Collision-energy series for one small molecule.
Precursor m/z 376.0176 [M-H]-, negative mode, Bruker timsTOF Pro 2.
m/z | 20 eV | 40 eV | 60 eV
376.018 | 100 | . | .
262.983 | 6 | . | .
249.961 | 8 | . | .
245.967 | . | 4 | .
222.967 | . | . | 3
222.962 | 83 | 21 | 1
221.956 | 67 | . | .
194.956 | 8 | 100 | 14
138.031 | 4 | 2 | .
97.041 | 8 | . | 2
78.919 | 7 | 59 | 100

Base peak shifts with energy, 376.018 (C13H11BrN7O2-) first, then 78.919 (Br-) at the top of the ramp.
FRAGMENTS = 222.962 C7H4BrN4-; 78.919 Br-
FORMULA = C13H12BrN7O2
SMILES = CNC(=O)Cc1noc(Cn2nnc(-c3ccc(Br)cc3)n2)n1
NAME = 2-(5-{[5-(4-bromophenyl)-2H-1,2,3,4-tetrazol-2-yl]methyl}-1,2,4-oxadiazol-3-yl)-N-methylacetamide
